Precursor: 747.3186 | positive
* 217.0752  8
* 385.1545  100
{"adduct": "[2M+Na]+", "neutral_mass": "362.1642", "formula": "C19H23FN2O4", "fragments": "217.0752 C10H11FN2NaO+", "smiles": "O=C(CC1(C(=O)O)CCCCC1)Nc1cc(N2CCCC2=O)ccc1F", "name": "1-({[2-fluoro-5-(2-oxopyrrolidin-1-yl)phenyl]carbamoyl}methyl)cyclohexane-1-carboxylic acid", "instrument": "Bruker timsTOF Pro 2", "collision_energy": "40 eV", "ccs": "264.6"}
